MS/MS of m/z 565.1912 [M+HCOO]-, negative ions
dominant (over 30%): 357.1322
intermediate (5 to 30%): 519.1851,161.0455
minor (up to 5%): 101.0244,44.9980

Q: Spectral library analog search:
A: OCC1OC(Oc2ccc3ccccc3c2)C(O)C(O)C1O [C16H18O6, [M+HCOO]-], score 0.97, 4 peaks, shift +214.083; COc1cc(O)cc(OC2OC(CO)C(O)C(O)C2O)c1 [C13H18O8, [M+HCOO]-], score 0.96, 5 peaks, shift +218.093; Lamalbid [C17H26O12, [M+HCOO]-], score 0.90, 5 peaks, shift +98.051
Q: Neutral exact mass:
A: 520.1945
Q: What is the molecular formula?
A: C26H32O11
Q: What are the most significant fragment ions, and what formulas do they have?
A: 519.1851 C26H31O11-, 357.1322 C20H21O6-, 161.0455 C6H9O5-
Q: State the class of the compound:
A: Lignans, neolignans and related compounds / Lignan glycosides
Q: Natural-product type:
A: Shikimates and Phenylpropanoids > Lignans > Furofuranoid lignans
Q: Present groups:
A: phenol, alcohol, methoxy, glycoside, benzene ring
Q: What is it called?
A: Symplocosin
Q: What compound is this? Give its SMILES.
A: COc1cc(C2OCC3C(c4ccc(OC5OC(CO)C(O)C(O)C5O)c(OC)c4)OCC23)ccc1O
Q: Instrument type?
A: Orbitrap ID-X
Q: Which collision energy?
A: 15% (normalized)
